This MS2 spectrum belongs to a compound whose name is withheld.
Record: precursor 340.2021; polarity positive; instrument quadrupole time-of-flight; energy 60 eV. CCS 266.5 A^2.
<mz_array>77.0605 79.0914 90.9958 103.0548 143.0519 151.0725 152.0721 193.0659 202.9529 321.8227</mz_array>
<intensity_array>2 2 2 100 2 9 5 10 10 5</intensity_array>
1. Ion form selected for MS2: [M+H]+
2. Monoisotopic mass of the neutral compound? 339.1947
3. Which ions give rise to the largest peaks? 152.0721 C8H10NO2+; 103.0548 C8H7+
4. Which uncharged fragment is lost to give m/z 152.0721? C12H16N2
5. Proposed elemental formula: C20H25N3O2
6. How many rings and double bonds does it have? 10
7. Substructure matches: phenol, aniline nitrogen, urea, benzene ring, piperazine
8. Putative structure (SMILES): Cc1cccc(N2CCN(C(=O)NC(C)c3cccc(O)c3)CC2)c1
